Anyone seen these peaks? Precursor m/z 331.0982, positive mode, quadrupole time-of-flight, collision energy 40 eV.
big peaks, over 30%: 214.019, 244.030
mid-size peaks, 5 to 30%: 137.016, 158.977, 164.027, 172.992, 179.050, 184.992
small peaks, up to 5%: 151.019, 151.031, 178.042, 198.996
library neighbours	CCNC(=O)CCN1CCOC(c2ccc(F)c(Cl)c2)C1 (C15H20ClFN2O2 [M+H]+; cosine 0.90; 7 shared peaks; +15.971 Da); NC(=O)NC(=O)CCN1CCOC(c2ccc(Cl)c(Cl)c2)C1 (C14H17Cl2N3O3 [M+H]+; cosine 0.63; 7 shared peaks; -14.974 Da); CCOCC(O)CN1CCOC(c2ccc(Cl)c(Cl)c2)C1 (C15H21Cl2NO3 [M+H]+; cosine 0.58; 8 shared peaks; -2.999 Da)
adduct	[M+H]+
formula	C15H20Cl2N2O2
fragments	244.030 C11H12Cl2NO+, 214.019 C10H10Cl2N+, 172.992 C8H7Cl2+
rdbe	6
groups	amide; tertiary amine; benzene ring; morpholine; aryl chloride
smiles	CCNC(=O)CCN1CCOC(c2ccc(Cl)c(Cl)c2)C1
